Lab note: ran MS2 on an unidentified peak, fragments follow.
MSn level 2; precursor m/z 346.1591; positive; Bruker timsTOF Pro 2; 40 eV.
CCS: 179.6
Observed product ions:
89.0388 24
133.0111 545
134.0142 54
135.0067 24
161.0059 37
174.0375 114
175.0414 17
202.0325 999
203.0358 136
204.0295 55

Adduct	[M+H]+
Formula	C18H23N3O2S
Smiles	C(N(C)C)C1(O)CCN(C(=O)c2sc(C)nc2-c2ccccc2)C1
